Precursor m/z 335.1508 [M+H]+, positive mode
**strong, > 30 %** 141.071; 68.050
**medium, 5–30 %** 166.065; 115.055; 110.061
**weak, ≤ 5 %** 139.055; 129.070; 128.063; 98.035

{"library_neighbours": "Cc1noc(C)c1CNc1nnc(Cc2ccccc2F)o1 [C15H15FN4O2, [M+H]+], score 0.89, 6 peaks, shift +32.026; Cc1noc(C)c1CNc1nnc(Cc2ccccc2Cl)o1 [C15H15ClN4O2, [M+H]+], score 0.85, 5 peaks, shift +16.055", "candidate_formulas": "C10H20FN8O2P (+1.3 ppm), C19H18N4O2 (+1.6 ppm), C11H22N6O4S (+3.6 ppm), C9H25ClFN6O2P (-4.2 ppm), C16H22N4O2S (-8.4 ppm); 57 CHNOPSFCl formulas within 10 ppm", "formula": "C19H18N4O2", "fragments": "141.071 C11H9+; 110.061 C6H8NO+; 68.050 C4H6N+", "groups": "benzene ring", "smiles": "Cc1noc(C)c1CNc1nnc(Cc2ccc3ccccc3c2)o1", "instrument": "Bruker timsTOF Pro 2", "collision_energy": "60 eV", "ccs": "185.7"}
